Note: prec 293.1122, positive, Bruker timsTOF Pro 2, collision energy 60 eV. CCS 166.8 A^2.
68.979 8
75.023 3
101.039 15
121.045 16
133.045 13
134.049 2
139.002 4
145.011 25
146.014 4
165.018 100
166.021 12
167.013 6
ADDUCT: [M+H]+
CANDIDATE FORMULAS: C15H17FN2OS (+1.2 ppm), C9H19F3N2O3S (-6.6 ppm), C11H17FN2O6 (-7.3 ppm); 38 CHNOPSFCl formulas within 10 ppm
FORMULA: C15H17FN2OS
FRAGMENTS: 165.018 C9H6FS+; 145.011 C9H5S+
SMILES: CC(NC(=O)NCc1cc2cc(F)ccc2s1)C1CC1
